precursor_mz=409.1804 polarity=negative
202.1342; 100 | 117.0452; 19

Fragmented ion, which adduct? [M+Cl]-. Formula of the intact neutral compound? C23H26N4O. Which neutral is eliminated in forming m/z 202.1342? C11H10ClNO. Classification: Indoles and derivatives. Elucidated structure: CC(C)CC(NC(=O)Cc1cn(C)c2ccccc12)c1nc2ccccc2[nH]1. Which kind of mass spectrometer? Orbitrap ID-X. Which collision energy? 60% (normalized).
